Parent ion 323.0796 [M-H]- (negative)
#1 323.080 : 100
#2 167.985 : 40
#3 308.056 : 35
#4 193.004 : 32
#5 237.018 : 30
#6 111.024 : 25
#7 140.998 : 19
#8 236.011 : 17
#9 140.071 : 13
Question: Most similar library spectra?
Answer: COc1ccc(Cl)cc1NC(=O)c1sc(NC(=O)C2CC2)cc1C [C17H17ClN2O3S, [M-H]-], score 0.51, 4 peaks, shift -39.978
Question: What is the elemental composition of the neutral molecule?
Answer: C15H17ClN2O4
Question: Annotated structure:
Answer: COc1ccc(N2C(=O)CC(N3CCOCC3)C2=O)cc1Cl
Question: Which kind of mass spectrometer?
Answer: Orbitrap ID-X
Question: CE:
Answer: stepped or merged NCE 20/30/60
